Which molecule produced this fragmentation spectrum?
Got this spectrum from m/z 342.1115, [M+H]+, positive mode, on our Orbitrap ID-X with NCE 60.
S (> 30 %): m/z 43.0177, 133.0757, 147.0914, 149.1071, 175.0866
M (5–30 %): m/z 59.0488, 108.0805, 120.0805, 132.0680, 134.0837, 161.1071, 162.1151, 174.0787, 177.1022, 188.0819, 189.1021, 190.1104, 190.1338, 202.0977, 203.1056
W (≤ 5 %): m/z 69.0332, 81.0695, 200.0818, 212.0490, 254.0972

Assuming [M+H]+, subtracting the adduct gives 342.1115 - 1.0073 = 341.1042 Da for the neutral.
formula_candidates=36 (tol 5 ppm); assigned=C14H19N3O5S; error=-0.9 ppm; rdbe=7
Here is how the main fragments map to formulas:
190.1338 C11H16N3+, loss of C3H4O5S
190.1104 C11H14N2O+, loss of C3H6NO4S
177.1022 C10H13N2O+, loss of C4H7NO4S
175.0866 C10H11N2O+, loss of C4H9NO4S
134.0837 C8H10N2+, loss of C6H10NO5S
133.0757 C8H9N2+, loss of C6H11NO5S
43.0177 C2H3O+, loss of C12H17N3O4S
Confirmed: CC(=O)OC(C)(C)C(=O)Nc1ccc2c(c1)N(C)S(=O)(=O)N2C (C14H19N3O5S).
